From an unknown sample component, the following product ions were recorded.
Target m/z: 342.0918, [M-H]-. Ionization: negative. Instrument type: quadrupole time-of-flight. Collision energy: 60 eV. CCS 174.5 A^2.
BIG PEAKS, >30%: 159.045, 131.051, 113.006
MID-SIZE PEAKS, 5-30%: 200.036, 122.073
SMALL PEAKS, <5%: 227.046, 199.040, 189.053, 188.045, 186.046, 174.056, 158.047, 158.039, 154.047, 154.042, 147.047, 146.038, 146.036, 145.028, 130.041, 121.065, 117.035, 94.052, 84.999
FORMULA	C17H17N3O3S
GROUPS	phenol, thioether, benzene ring
SMILES	n1nc(SCc2cc(=O)oc3c(C)c(O)ccc23)n(CC=C)c1C
